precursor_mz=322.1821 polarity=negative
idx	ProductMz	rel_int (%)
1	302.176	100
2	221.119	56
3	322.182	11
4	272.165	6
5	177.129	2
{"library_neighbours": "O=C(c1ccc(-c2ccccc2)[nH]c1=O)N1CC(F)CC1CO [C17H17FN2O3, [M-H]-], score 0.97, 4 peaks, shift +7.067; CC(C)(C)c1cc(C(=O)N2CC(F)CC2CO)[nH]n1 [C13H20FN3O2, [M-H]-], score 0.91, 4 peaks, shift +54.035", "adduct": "[M-H]-", "candidate_formulas": "C18H26FNO3 (-0.9 ppm), C16H23F2N5 (-8.6 ppm), C11H29N7S2 (-9.9 ppm); 22 CHNOPSFCl formulas within 10 ppm", "formula": "C18H26FNO3", "smiles": "CC(C)c1cc(C(=O)N2CC(F)CC2CO)c(O)c(C(C)C)c1", "name": "2-[(2S,4S)-4-fluoro-2-(hydroxymethyl)pyrrolidine-1-carbonyl]-4,6-bis(propan-2-yl)phenol", "instrument": "Bruker timsTOF Pro 2", "collision_energy": "20 eV", "ccs": "194.0"}
